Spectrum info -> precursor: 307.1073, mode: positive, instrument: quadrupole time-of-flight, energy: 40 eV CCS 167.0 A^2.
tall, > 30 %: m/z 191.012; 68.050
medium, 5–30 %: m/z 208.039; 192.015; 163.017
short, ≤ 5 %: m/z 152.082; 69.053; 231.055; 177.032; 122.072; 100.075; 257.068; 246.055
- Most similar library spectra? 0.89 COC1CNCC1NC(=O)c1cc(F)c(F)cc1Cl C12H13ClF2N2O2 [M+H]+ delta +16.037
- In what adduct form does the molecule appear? [M+H]+
- Candidate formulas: C8H12F2N8O3 (-0.1 ppm), C13H14F4N2O2 (+2.9 ppm), C8H15ClF4N6 (+5.7 ppm), C14H10N8O (+7.4 ppm), C10H18F4N2O2S (-8.1 ppm); 52 CHNOPSFCl formulas within 10 ppm
- Best-fit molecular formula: C13H14F4N2O2
- Proposed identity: rac-2-fluoro-N-[(3R,4R)-4-methoxypyrrolidin-3-yl]-3-(trifluoromethyl)benzamide
- Structure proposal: COC1CNCC1NC(=O)c1cccc(C(F)(F)F)c1F
